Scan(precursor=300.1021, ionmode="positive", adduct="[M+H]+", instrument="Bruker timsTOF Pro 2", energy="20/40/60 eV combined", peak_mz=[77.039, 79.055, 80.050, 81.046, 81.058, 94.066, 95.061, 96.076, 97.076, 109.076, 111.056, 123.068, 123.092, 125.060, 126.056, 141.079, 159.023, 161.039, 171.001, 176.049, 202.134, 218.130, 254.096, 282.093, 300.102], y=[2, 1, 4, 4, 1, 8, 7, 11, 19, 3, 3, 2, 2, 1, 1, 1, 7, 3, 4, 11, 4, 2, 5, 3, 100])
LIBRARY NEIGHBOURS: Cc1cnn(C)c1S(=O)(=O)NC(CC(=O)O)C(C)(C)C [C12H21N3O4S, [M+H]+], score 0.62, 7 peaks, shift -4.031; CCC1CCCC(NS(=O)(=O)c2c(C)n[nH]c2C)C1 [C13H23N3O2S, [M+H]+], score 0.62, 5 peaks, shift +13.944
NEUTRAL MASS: 299.0940
CANDIDATE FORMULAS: C12H17N3O4S (+2.8 ppm), C12H20ClF2NOS (+8.7 ppm), C7H15F2N7O2S (-9.3 ppm); 41 CHNOPSFCl formulas within 10 ppm
FORMULA: C12H17N3O4S
PRECURSOR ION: C12H18N3O4S+
FRAGMENTS: 176.049 C5H10N3O2S+, 159.023 C5H7N2O2S+, 97.076 C5H9N2+, 95.061 C5H7N2+, 94.066 C6H8N+
RDBE: 6
SMILES: C1C2(C)CN(S(=O)(=O)c3c(C)cnn3C)C1(C(=O)O)C2
